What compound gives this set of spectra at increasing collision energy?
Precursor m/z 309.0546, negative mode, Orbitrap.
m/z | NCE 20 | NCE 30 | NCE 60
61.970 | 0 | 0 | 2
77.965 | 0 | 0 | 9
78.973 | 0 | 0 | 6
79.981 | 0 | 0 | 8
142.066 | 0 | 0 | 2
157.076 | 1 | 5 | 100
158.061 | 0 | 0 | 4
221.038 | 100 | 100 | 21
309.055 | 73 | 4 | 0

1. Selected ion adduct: [M-H]-
2. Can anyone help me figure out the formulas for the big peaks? 221.038 C10H9N2O2S-
3. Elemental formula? C13H14N2O5S
4. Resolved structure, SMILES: Cc1ccc(S(=O)(=O)NCC(O)C(=O)O)c2cccnc12
5. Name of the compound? (2S)-2-hydroxy-3-(8-methylquinoline-5-sulfonamido)propanoic acid
